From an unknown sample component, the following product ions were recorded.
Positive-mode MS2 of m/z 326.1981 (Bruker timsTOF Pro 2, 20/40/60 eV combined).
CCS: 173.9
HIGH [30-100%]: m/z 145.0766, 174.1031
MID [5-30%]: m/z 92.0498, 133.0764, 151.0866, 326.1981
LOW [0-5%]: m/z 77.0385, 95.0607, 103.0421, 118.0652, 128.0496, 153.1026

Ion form [M+H]+; neutral M computed as 326.1981 - 1.0073 = 325.1908.
How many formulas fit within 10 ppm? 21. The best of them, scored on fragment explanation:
C18H23N5O +1.7 ppm, 100%
C15H24FN5O2 -1.8 ppm, 98%
C16H28N3O2P -3.4 ppm, 98%
C15H27N5OS -8.6 ppm, 98%
Equal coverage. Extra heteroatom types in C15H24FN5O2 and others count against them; C18H23N5O stands (+1.7 ppm, RDBE 10).
MS2 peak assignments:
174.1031 C10H12N3+, loss of C8H12N2O
151.0866 C8H11N2O+, loss of C10H13N3
145.0766 C9H9N2+, loss of C9H15N3O
133.0764 C8H9N2+, loss of C10H15N3O
128.0496 C9H6N+, loss of C9H18N4O
92.0498 C6H6N+, loss of C12H18N4O
77.0385 C6H5+, loss of C12H19N5O; phenyl
The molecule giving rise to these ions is Cn1nccc1C1OCCC1CNCc1nc2ccccc2n1C (C18H23N5O).
Caveat: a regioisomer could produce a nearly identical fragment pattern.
